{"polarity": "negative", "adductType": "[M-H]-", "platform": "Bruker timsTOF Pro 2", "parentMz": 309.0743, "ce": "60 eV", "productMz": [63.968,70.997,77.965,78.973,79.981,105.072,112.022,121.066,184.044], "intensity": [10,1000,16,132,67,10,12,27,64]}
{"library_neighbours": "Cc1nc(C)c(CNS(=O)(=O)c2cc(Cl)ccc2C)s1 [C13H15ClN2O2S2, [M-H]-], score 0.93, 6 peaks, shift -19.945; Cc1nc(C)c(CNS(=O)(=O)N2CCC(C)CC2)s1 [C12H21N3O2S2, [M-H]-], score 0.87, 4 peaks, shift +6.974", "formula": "C14H18N2O2S2", "smiles": "Cc1ccc(C)c(S(=O)(=O)NCc2sc(C)nc2C)c1"}
